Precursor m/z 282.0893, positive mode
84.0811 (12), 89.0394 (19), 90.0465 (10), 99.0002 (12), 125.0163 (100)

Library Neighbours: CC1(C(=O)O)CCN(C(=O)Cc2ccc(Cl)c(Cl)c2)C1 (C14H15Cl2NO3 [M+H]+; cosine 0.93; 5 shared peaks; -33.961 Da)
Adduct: [M+H]+
Formula: C14H16ClNO3
Precursor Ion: C14H17ClNO3+
Fragments: 125.0163 C7H6Cl+, 90.0465 C7H6+, 89.0394 C7H5+, 84.0811 C5H10N+
Diagnostic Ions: 125.0163 = chlorobenzyl
Groups: carboxylic acid; amide; benzene ring; aryl chloride
Smiles: CC(C(=O)O)N(C(=O)Cc1ccc(Cl)cc1)C1CC1
Instrument: Bruker timsTOF Pro 2
Collision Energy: 60 eV
Ccs: 163.1
